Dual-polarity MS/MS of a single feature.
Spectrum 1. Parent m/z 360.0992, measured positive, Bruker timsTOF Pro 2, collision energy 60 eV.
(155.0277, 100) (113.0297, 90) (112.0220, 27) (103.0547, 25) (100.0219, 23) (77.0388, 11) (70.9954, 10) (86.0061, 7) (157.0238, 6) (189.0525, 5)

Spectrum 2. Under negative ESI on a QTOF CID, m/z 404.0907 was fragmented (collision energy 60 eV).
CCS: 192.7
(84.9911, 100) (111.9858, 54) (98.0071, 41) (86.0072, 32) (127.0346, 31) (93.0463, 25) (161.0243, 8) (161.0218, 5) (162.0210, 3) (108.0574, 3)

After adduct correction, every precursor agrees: 359.0919 from 360.0992 as [M+H]+; 359.0925 from 404.0907 as [M+HCOO]-.
FORMULA: C15H16F3N3O2S
FRAGMENTS: from the [M+H]+ precursor, 155.0277 C6H7N2OS+, 113.0297 C5H7NS+, 112.0220 C5H6NS+, 103.0547 C8H7+, 100.0219 C4H6NS+
SMILES: Cc1ncc(CNC(=O)NC(C)c2ccc(OC(F)(F)F)cc2)s1
